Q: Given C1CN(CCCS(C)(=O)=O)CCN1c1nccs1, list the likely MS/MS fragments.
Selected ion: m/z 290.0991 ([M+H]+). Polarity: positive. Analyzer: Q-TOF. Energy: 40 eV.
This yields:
strong (>30%): 121.032 [C4H9O2S+] 127.033 [C5H7N2S+]
medium (5-30%): 98.097 [C6H12N+] 100.022 [C4H6NS+] 101.017 [C3H5N2S+] 113.017 [C4H5N2S+] 123.028 153.048 [C7H9N2S+] 164.074 [C6H14NO2S+] 290.099 [C11H20N3O2S2+]
weak (<5%): 190.090 [C8H16NO2S+]
Ion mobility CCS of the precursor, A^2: 161.4
